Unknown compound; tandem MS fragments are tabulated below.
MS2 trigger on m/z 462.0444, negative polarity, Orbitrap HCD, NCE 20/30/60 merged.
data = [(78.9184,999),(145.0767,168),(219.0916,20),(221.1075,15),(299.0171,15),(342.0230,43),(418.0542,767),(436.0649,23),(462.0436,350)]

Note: [M-H]- assumed; M = 462.0444 + 1.0073 = 463.0517 Da.
Allowing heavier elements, C23H18BrN3O3 fits at -3.2 ppm (RDBE 16).
Product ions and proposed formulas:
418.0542 C22H17BrN3O-, loss of carbon dioxide (CO2)
342.0230 C16H13BrN3O-, loss of C7H4O2
145.0767 C9H9N2-, loss of C14H8BrNO3
78.9184 Br-, loss of C23H17N3O3; bromide
Cleaved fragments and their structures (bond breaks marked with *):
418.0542 *c1ccc(-n2c(C)cc(C=C(C#N)C(=O)Nc3cccc(Br)c3)c2C)cc1
342.0230 *n1c(C)cc(C=C(C#N)C(=O)Nc2cccc(Br)c2)c1C
145.0767 *C(C#N)=Cc1cc(C)n(*)c1C
We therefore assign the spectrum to Cc1cc(C=C(C#N)C(=O)Nc2cccc(Br)c2)c(C)n1-c1ccc(C(=O)O)cc1, a compound of formula C23H18BrN3O3.
